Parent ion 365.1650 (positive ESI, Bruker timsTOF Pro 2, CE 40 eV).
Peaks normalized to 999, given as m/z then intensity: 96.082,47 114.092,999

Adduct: [M+H]+
Neutral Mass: 364.1569
Candidate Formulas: C17H24N4O3S (+2.2 ppm), C17H24F4N2S (-5.2 ppm), C12H24F4N4O2S (+5.8 ppm); 76 CHNOPSFCl formulas within 10 ppm
Formula: C17H24N4O3S
Fragments: 114.092 C6H12NO+, 96.082 C6H10N+
Groups: amide; alcohol; tertiary amine; piperidine; thiophene
Smiles: CCCN(Cc1nnc(-c2cccs2)o1)C(=O)CN1CCC(O)CC1
